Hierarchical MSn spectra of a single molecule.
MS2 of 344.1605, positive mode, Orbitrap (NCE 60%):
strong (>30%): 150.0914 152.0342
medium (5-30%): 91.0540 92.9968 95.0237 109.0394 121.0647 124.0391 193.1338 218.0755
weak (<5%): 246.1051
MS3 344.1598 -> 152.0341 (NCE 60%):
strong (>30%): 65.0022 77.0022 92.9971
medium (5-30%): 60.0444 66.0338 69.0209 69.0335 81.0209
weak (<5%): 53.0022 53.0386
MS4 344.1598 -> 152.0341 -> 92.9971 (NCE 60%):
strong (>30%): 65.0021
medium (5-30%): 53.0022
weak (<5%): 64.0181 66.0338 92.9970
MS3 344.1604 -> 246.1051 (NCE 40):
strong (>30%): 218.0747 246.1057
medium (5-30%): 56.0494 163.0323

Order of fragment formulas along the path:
C18H22N3O4+ -(C11H16N2O)-> C7H6NO3+ -(C2H5NO)-> C5HO2+
{"adduct": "[M+H]+", "formula": "C18H21N3O4", "smiles": "COc1cccc(N2CCN(C(=O)c3c[nH]c(=O)cc3OC)CC2)c1"}
